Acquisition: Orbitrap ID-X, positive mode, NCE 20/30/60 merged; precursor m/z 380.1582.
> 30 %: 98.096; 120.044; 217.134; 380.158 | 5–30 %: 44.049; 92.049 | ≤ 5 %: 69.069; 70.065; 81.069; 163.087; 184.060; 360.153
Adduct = [M+H]+
Precursor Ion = C19H21F3N3O2+
Formula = C19H20F3N3O2
Smiles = O=C(Cc1cccnc1)N1CCCC(COc2ncccc2C(F)(F)F)C1
